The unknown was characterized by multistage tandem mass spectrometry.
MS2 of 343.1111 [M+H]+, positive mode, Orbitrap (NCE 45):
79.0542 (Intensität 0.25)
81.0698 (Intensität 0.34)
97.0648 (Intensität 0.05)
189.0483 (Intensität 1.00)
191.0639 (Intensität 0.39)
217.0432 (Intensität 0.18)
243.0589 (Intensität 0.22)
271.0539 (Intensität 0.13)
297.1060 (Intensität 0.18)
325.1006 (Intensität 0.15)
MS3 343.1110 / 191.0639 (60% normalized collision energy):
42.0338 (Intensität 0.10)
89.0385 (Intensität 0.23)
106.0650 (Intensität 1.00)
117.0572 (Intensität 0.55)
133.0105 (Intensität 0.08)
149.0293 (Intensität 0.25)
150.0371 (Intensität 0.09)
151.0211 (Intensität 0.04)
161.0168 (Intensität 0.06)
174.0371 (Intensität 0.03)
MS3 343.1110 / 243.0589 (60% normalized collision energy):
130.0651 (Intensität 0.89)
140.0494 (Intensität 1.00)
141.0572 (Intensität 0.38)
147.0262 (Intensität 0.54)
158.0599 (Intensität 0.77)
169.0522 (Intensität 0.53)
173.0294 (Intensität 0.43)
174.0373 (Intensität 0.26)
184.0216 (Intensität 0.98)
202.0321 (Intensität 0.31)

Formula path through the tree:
C18H19N2O3S+, minus C8H8O3 gives C10H11N2S+
C18H19N2O3S+, minus C5H8O2 gives C13H11N2OS+
FORMULA	C18H18N2O3S
SMILES	Cc1nc(-c2ccc(NC(=O)C3CC=CCC3C(=O)O)cc2)cs1
NAME	6-{[4-(2-methyl-1,3-thiazol-4-yl)anilino]carbonyl}-3-cyclohexene-1-carboxylic acid
